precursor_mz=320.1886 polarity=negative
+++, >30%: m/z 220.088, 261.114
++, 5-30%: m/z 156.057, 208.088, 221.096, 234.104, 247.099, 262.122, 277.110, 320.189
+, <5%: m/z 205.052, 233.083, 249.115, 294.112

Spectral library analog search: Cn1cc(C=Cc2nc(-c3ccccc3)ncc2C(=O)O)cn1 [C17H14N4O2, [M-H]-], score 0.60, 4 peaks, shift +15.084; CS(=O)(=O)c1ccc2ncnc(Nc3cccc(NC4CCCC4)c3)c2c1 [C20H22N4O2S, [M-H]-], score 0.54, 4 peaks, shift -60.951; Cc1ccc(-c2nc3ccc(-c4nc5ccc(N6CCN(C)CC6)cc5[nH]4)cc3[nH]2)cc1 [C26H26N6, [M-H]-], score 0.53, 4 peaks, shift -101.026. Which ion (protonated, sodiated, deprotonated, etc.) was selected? [M-H]-. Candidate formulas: C16H32FNS2 (-0.4 ppm), C19H23N5 (+1.7 ppm), C16H24FN5O (-1.9 ppm), C11H24F5N5 (+2.1 ppm), C11H27N7O2S (+3.7 ppm); 8 CHNOPSFCl formulas within 5 ppm. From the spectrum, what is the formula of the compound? C19H23N5. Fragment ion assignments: 262.122 C16H14N4-, 261.114 C16H13N4-, 247.099 C15H11N4-, 234.104 C15H12N3-, 233.083 C14H9N4-, 221.096 C14H11N3-, 220.088 C14H10N3-, 205.052 C12H5N4-. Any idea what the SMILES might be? CC(C)c1cc(NCCN(C)C)n2c(nc3ccccc32)c1C#N. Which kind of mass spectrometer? Orbitrap ID-X. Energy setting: NCE 60%.
